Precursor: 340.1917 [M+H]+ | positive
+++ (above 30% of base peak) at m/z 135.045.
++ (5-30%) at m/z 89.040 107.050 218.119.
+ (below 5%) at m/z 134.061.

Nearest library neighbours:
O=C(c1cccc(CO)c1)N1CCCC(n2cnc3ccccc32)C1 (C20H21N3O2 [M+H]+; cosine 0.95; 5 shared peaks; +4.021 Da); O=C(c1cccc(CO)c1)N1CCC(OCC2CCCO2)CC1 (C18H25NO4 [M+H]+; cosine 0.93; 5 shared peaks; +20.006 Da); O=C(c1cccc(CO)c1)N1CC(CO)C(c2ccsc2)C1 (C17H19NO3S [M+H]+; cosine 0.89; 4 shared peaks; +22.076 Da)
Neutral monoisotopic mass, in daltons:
339.1834
What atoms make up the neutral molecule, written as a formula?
C21H25NO3
Annotate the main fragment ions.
218.119 C13H16NO2+, 135.045 C8H7O2+, 107.050 C7H7O+, 89.040 C7H5+
Unsaturation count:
10
What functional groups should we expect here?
amide; alcohol; benzene ring; piperidine
SMILES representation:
Cc1cccc(C)c1OC1CCN(C(=O)c2cccc(CO)c2)CC1
Instrument:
Bruker timsTOF Pro 2
Collision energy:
40 eV
Collision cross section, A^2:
189.1
